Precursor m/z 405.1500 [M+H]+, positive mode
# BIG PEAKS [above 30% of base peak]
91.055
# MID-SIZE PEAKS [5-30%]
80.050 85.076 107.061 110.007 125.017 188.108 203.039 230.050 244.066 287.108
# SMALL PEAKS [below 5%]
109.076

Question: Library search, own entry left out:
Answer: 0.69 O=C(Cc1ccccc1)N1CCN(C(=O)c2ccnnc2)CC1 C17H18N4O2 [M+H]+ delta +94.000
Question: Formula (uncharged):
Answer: C21H20N6OS
Question: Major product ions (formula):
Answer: 244.066 C11H10N5S+, 203.039 C9H7N4S+, 91.055 C7H7+
Question: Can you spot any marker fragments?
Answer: 91.055 = benzyl/tropylium
Question: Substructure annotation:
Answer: amide, benzene ring, piperazine, thiophene
Question: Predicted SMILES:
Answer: O=C(Cc1ccccc1)N1CCN(c2ccc3nnc(-c4ccsc4)n3n2)CC1
Question: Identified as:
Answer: 2-phenyl-1-{4-[3-(thiophen-3-yl)-[1,2,4]triazolo[4,3-b]pyridazin-6-yl]piperazin-1-yl}ethan-1-one
Question: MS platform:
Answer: Bruker timsTOF Pro 2
Question: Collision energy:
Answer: 60 eV
Question: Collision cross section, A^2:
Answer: 187.9
